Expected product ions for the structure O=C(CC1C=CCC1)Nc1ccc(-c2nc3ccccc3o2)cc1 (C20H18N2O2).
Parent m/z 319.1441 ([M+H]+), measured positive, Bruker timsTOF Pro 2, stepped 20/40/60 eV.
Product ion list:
ProductMz, Rel. Int.
319.146, 1.00
251.082, 0.10
223.087, 0.03
212.081, 0.19
211.088, 0.88
210.080, 0.06
183.077, 0.07
182.084, 0.03
166.066, 0.02
118.053, 0.13
Ion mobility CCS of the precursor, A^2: 184.7
